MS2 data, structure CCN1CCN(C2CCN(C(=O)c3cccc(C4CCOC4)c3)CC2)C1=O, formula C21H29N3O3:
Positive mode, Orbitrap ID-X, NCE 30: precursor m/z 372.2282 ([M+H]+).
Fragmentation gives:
strong (>30%): 175.0754
medium (5-30%): 212.1645 258.1488 372.2275
weak (<5%): 82.0651
